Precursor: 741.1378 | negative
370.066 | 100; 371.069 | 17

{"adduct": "[2M-H]-", "formula": "C15H12F3N3O5", "precursor_ion": "C30H23F6N6O10-", "rdbe": "10", "instrument": "Bruker timsTOF Pro 2", "collision_energy": "20 eV", "ccs": "248.5"}
